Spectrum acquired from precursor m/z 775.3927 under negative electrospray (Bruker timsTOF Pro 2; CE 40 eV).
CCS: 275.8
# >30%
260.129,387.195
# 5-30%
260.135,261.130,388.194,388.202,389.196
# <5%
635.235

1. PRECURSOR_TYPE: [2M-H]-
2. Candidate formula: C21H28N2O5
3. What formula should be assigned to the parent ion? C42H55N4O10-
4. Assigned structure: C(Cc1ccccc1)C(=O)N1CCC(C(=O)N2CCOC(CC(=O)O)C2)CC1
5. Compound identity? 2-{4-[1-(3-phenylpropanoyl)piperidine-4-carbonyl]morpholin-2-yl}acetic acid
